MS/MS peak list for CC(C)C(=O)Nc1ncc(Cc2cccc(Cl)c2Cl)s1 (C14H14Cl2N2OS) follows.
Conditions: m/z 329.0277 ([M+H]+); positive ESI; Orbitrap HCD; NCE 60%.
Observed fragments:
(41.0386 m/z, 5.3) "C3H5+",
(43.0542 m/z, 10.2) "C3H7+",
(113.0166 m/z, 2.2) "C4H5N2S+",
(158.9761 m/z, 100.0) "C7H5Cl2+",
(258.9856 m/z, 99.2) "C10H9Cl2N2S+"
